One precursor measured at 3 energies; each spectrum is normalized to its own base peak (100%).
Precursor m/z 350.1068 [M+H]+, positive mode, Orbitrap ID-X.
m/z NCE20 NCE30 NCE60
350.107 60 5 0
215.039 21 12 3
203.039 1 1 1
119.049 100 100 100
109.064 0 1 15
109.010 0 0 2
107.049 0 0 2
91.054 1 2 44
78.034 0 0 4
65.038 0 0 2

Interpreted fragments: 215.039 C10H7N4S+; 119.049 C8H7O+; 91.054 C7H7+
Elemental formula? C18H15N5OS
Annotated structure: Cc1ccccc1C(=O)NCc1nnc2ccc(-c3ccsc3)nn12
